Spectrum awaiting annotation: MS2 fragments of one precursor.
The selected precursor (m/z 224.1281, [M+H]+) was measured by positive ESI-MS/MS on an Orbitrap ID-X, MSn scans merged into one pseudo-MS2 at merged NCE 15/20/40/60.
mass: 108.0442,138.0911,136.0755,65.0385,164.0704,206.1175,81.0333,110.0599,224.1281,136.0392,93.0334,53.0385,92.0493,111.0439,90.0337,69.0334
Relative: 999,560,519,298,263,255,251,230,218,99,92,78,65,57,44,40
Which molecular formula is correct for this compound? C12H17NO3. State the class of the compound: Benzenoids > Benzene and substituted derivatives > Anilides. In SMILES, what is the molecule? CCOc1ccc(NC(=O)CC(C)O)cc1. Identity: Bucetin.
